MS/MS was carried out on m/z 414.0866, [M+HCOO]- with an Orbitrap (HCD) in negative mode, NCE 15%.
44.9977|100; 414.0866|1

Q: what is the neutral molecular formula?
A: C16H17ClFN3O4
Q: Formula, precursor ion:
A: C17H18ClFN3O6-
Q: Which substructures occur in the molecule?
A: amide; alcohol; benzene ring; pyrrolidine; aryl fluoride; aryl chloride
Q: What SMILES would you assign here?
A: C(Oc1ccc(F)c(Cl)c1)C(=O)N1CC(O)CC1c1nnc(CC)o1
Q: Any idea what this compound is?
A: 2-(3-chloro-4-fluorophenoxy)-1-[(2R,4R)-2-(5-ethyl-1,3,4-oxadiazol-2-yl)-4-hydroxypyrrolidin-1-yl]ethan-1-one
